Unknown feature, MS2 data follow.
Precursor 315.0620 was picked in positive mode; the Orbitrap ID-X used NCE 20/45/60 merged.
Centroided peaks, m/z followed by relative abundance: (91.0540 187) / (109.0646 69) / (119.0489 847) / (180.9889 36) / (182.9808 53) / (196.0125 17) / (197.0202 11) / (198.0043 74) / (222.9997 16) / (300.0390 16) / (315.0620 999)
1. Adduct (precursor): [M+H]+
2. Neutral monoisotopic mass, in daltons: 314.0548
3. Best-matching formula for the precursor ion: C16H15N2OS2+
4. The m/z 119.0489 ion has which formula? C8H7O+
5. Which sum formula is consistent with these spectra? C16H14N2OS2
6. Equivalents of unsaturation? 11
7. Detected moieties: amide, thioether, benzene ring, thiazole
8. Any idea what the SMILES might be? CSc1nc2ccc(NC(=O)c3ccccc3C)cc2s1
9. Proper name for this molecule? 2-methyl-N-[2-(methylsulfanyl)-1,3-benzothiazol-6-yl]benzamide
